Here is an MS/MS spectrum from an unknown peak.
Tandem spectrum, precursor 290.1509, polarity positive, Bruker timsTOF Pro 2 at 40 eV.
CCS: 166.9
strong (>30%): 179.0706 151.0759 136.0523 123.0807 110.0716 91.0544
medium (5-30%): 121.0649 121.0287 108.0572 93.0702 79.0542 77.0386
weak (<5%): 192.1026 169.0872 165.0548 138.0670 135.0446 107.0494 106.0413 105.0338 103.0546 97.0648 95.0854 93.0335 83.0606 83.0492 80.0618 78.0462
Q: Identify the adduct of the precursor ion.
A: [M+H]+
Q: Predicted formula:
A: C15H19N3O3
Q: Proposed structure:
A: COc1cc(C(=O)N(C)c2cnn(C)c2)cc(OC)c1C
